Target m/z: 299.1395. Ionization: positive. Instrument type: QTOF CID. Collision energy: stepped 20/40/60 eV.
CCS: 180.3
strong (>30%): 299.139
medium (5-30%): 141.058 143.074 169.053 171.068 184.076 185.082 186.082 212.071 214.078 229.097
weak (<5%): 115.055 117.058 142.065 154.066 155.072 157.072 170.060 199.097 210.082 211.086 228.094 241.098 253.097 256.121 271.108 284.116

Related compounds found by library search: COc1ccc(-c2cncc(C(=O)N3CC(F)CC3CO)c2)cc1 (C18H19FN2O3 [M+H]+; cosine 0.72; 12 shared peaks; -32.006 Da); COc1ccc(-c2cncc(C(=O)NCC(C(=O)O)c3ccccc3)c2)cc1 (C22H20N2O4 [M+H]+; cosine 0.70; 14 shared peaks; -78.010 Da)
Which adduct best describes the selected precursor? [M+H]+
exact_mass_neutral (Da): 298.1317
Chemical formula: C17H18N2O3
Key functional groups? amide; methoxy; benzene ring; pyridine
Putative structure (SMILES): COc1ccc(-c2cncc(C(=O)NC3CCOC3)c2)cc1
